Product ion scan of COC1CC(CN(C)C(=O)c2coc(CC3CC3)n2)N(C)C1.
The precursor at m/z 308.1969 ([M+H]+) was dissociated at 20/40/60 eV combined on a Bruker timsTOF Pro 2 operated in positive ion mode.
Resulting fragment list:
strong (>30%): 128.1074 [C7H14NO+] 308.1979 [C16H26N3O3+]
medium (5-30%): 82.0657 [C5H8N+] 94.0654 [C6H8N+] 96.0811 [C6H10N+] 150.0555 [C8H8NO2+]
weak (<5%): 80.0502 [C5H6N+] 81.0578 [C5H7N+] 276.1711 [C15H22N3O2+]
Ion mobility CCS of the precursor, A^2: 174.3
